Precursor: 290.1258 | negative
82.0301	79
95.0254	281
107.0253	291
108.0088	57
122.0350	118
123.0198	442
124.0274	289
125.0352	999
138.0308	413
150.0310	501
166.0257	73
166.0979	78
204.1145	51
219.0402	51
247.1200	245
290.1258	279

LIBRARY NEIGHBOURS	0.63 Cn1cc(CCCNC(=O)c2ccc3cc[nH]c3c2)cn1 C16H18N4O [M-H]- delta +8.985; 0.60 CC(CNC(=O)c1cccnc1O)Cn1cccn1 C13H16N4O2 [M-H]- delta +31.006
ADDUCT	[M-H]-
CANDIDATE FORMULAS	C13H17N5O3 (-0.2 ppm), C10H21ClF3N3O (+1.9 ppm), C8H20F3N5OS (-3.4 ppm), C11H22N3O4P (-5.9 ppm), C12H22ClN3O3 (-6.5 ppm); 18 CHNOPSFCl formulas within 10 ppm
FORMULA	C13H17N5O3
SMILES	C(N)(=O)c1ccc(=O)n(Cc2nc(CCC(C)C)no2)n1
INSTRUMENT	Bruker timsTOF Pro 2
COLLISION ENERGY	20 eV
CCS	169.6
